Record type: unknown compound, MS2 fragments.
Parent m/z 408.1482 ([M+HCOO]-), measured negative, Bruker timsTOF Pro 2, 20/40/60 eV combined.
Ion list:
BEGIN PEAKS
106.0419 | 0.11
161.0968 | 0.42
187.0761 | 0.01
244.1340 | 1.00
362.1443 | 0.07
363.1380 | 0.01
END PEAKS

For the [M+HCOO]- case the neutral comes to 408.1482 - 44.9982 = 363.1500 Da.
With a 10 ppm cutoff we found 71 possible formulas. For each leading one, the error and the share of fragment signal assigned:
C22H22ClN3 -0.6 ppm, 100%
C19H25NO4S -1.2 ppm, 99%
C23H17N5 +4.4 ppm, 100%
C15H18F5N5 +4.8 ppm, 100%
C20H21N5S -4.9 ppm, 100%
Same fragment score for C19H25NO4S and C23H17N5; reported formula C19H25NO4S (error -1.2 ppm, RDBE 8).
Fragments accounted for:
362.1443 C19H24NO4S-, loss of formic acid from the adduct (CH2O2)
244.1340 C15H18NO2-, loss of C5H8O4S
161.0968 C11H13O-, loss of C9H13NO5S
106.0419 C7H6O-, loss of C13H20NO5S
Pieces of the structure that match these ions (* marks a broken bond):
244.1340 *N(CC=C)C(=O)C1CC(C)(C)Oc2ccccc21
161.0968 *C1CC(C)(C)Oc2ccccc21
Assigned: N-(1,1-dioxo-1lambda6-thiolan-3-yl)-2,2-dimethyl-N-(prop-2-en-1-yl)-3,4-dihydro-2H-1-benzopyran-4-carboxamide / C19H25NO4S / O=S1(=O)CCC(N(CC=C)C(=O)C2CC(C)(C)Oc3ccccc32)C1
